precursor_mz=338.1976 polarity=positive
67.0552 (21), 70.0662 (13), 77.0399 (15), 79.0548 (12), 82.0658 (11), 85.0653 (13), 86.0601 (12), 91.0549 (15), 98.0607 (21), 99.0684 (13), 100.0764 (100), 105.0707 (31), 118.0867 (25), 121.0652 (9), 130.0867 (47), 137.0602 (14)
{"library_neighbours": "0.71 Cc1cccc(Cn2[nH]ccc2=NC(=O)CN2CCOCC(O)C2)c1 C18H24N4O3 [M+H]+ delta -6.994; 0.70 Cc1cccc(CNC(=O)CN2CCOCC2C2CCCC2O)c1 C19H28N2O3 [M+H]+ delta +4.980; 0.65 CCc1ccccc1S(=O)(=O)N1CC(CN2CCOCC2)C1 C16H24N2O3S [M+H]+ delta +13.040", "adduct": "[M+H]+", "candidate_formulas": "C19H31NS2 (+1.6 ppm), C18H27NO5 (+4.2 ppm), C12H28N5O4P (+7.2 ppm), C19H28FNOS (+8.2 ppm), C15H29ClFN3O2 (-8.6 ppm); 22 CHNOPSFCl formulas within 10 ppm", "formula": "C18H27NO5", "rdbe": "6", "smiles": "COc1ccc2c(c1)OCCN(CC(O)COC1CCOCC1)C2", "instrument": "Bruker timsTOF Pro 2", "collision_energy": "60 eV", "ccs": "178.1"}
